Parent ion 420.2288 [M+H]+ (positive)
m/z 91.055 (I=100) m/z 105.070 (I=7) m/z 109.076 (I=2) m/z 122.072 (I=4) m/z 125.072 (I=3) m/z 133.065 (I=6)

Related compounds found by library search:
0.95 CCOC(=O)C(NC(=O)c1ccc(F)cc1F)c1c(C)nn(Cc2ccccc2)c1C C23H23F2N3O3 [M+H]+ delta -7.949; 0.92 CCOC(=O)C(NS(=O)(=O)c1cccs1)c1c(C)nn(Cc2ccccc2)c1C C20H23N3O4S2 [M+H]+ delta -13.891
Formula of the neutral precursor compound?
C25H29N3O3
Annotated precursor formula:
C25H30N3O3+
2D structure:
CCOC(=O)C(NC(=O)c1cccc(C)c1C)c1c(C)nn(Cc2ccccc2)c1C
What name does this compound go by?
ethyl 2-(1-benzyl-3,5-dimethyl-1H-pyrazol-4-yl)-2-[(2,3-dimethylphenyl)formamido]acetate
MS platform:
Bruker timsTOF Pro 2
Which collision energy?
60 eV
CCS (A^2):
209.5
